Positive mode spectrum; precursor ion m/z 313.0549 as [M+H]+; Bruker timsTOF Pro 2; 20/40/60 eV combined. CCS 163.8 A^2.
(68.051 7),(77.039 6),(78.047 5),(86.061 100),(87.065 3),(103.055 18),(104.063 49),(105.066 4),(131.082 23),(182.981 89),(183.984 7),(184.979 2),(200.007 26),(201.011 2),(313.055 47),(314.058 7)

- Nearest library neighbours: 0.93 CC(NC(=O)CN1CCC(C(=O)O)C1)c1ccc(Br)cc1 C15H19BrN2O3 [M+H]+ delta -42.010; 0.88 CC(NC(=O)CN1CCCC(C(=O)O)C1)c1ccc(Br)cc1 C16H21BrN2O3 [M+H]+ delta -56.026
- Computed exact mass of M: 312.0473
- Deduce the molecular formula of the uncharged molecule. C13H17BrN2O2
- Functional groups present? amide, alcohol, secondary amine, benzene ring, pyrrolidine, aryl bromide
- Please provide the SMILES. CC(NC(=O)C1CC(O)CN1)c1ccccc1Br
